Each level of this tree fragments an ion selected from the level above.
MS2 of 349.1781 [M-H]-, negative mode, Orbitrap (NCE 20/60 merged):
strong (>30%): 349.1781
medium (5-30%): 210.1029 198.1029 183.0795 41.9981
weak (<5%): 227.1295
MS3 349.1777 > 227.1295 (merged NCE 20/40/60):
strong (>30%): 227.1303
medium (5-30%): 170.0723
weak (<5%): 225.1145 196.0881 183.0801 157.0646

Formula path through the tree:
C19H21N6O- -(C6H6N2O)-> C13H15N4-
Give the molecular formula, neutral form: C19H22N6O
SMILES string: Cc1cc(C(=O)N2CCC(c3nc(-c4ccccc4)n[nH]3)CC2)nn1C
